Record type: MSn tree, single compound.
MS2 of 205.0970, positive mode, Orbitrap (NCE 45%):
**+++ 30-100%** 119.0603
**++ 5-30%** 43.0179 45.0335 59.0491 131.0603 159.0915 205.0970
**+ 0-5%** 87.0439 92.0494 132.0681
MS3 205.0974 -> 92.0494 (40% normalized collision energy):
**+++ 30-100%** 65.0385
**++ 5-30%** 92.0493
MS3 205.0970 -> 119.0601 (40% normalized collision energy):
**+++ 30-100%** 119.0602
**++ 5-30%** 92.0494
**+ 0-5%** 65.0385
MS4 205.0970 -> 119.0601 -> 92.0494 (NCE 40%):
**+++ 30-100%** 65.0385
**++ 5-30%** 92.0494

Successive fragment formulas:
C11H13N2O2+ -(C4H6O2)-> C7H7N2+ -(CHN)-> C6H6N+
Q: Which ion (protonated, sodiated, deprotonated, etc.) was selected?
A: [M+H]+
Q: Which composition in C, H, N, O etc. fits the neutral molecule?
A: C11H12N2O2
Q: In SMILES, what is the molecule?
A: O=C(O)C(C)Cn1cnc2ccccc21
